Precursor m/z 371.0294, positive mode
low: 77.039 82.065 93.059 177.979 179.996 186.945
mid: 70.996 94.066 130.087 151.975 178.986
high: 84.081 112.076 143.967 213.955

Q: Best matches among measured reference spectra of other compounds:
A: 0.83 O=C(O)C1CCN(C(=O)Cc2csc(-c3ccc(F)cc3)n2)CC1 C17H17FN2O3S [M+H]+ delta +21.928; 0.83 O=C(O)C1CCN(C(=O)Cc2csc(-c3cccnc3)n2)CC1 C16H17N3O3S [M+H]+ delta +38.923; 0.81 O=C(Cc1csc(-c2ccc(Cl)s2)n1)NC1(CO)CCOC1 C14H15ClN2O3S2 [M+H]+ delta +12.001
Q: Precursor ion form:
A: [M+H]+
Q: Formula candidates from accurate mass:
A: C15H15ClN2O3S2 (+2.3 ppm), C13H6N8O4S (-3.1 ppm), C23H5F3O2 (-5.5 ppm), C22H8FO3P (+7.1 ppm); 198 CHNOPSFCl formulas within 10 ppm
Q: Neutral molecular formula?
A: C15H15ClN2O3S2
Q: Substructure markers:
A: 84.081 = tetrahydropyridinium (piperidine type)
Q: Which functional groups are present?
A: carboxylic acid, amide, piperidine, thiophene, thiazole, aryl chloride
Q: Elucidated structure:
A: O=C(O)C1CCN(C(=O)Cc2csc(-c3ccc(Cl)s3)n2)CC1
Q: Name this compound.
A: 1-{2-[2-(5-chlorothiophen-2-yl)-1,3-thiazol-4-yl]acetyl}piperidine-4-carboxylic acid
Q: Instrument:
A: Bruker timsTOF Pro 2
Q: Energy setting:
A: 60 eV
Q: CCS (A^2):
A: 184.4
